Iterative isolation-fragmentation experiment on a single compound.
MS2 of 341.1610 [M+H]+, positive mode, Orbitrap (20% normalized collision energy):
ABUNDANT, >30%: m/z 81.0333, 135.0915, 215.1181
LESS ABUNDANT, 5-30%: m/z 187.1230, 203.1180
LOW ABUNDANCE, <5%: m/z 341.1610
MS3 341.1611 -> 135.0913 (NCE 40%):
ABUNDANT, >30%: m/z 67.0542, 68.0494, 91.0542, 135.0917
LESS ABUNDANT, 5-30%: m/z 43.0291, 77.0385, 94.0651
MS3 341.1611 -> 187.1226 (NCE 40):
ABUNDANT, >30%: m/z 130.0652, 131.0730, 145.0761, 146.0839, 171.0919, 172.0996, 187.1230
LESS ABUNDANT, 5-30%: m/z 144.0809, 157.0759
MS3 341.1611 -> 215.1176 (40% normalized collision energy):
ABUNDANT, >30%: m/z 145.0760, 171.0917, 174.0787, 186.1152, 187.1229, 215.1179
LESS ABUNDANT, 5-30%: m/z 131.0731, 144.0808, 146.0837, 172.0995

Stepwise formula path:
C18H21N4O3+ -(C10H10N2O3)-> C8H11N2+
C18H21N4O3+ -(C5H6N2O2)-> C13H15N2O+
formula	C18H20N4O3
smiles	Cc1cc(C(=O)N(Cc2cc(C3CC3)n(C)n2)Cc2ccco2)no1
